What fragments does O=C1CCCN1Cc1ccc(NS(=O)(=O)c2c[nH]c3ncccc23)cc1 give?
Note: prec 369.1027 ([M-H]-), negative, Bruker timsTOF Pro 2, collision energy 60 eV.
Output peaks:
84.045[5] C4H6NO-
115.030[16] C7H3N2-
116.037[57]
117.045[100] C7H5N2-
132.032[9]
